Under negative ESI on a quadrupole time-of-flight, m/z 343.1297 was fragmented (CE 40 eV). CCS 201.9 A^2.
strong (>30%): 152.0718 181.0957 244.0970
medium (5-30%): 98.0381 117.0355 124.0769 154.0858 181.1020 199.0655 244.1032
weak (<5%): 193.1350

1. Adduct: [M-H]-
2. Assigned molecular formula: C18H20N2O5
3. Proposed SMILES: c1(CC(=O)NC2(c3cc(C)no3)CCOCC2)ccc(C(=O)O)cc1
